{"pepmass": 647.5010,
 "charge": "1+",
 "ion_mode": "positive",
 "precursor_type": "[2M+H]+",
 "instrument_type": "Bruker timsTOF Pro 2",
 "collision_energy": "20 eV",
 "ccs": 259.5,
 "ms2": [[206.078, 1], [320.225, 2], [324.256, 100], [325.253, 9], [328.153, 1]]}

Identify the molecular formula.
C19H33NO3
Fragment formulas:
324.256 C19H34NO3+
Resolved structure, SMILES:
CC1CCCCC1CC(=O)N1CC2(CCOCC2)CCC1CO
